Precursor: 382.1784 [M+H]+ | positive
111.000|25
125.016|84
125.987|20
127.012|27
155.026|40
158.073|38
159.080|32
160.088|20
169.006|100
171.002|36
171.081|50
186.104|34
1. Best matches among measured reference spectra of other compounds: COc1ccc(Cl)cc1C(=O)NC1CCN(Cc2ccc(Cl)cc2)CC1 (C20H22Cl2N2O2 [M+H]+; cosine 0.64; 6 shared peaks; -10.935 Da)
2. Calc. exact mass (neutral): 381.1707
3. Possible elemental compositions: C20H28ClNO4 (+1.1 ppm), C11H24FN9O3S (+1.2 ppm), C18H27N3O4S (-2.9 ppm), C15H24N7O3P (+8.7 ppm); 77 CHNOPSFCl formulas within 10 ppm
4. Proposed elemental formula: C20H28ClNO4
5. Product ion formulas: 171.081 C12H11O+, 159.080 C11H11O+, 155.026 C8H8ClO+, 125.987 C6H3ClO+, 125.016 C7H6Cl+, 111.000 C6H4Cl+
6. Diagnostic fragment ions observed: 125.016 = chlorobenzyl
7. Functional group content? amide, methoxy, benzene ring, aryl chloride
8. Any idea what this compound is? N-{[4-(5-chloro-2-methoxyphenyl)oxan-4-yl]methyl}-2-(1-methoxycyclobutyl)acetamide
9. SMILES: COc1ccc(Cl)cc1C1(CNC(=O)CC2(OC)CCC2)CCOCC1
10. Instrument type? Bruker timsTOF Pro 2
11. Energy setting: 60 eV
12. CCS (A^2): 191.2
